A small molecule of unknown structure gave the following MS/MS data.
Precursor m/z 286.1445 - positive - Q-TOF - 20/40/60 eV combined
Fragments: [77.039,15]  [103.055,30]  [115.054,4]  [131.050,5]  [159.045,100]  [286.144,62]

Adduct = [M+H]+
Formula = C17H19NO3
Rdbe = 9
Smiles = Cc1c(C(=O)N2CCCC3COCC32)oc2ccccc12
